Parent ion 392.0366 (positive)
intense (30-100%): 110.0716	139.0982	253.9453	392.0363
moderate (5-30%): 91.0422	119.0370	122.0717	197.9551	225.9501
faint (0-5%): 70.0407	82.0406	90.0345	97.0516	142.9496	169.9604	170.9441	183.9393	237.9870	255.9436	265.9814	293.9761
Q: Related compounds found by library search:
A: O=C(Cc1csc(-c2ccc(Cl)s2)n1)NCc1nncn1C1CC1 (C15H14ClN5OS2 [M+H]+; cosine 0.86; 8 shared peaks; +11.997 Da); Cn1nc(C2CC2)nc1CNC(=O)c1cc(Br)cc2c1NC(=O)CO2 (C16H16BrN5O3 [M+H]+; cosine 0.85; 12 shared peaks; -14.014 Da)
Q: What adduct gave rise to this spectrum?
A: [M+H]+
Q: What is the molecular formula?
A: C15H14BrN5O3
Q: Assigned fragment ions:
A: 253.9453 C9H5BrNO3+; 225.9501 C8H5BrNO2+; 197.9551 C7H5BrNO+; 142.9496 C5H4Br+; 139.0982 C6H11N4+; 122.0717 C6H8N3+; 119.0370 C5H3N4+; 110.0716 C5H8N3+
Q: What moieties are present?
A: amide, lactam, benzene ring, aryl bromide
Q: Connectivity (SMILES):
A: O=C1COc2cc(Br)cc(C(=O)NCc3nncn3C3CC3)c2N1
Q: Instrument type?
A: Bruker timsTOF Pro 2
Q: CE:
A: 20/40/60 eV combined
